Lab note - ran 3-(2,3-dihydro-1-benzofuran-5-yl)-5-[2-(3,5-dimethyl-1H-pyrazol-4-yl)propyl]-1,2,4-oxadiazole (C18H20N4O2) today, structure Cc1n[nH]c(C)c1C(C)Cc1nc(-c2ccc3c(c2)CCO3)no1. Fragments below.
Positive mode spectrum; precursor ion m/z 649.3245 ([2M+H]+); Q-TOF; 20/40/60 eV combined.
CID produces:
123.092  80%, 161.071  5%, 165.103  18%, 325.166  100%
Ion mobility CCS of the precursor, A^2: 239.3
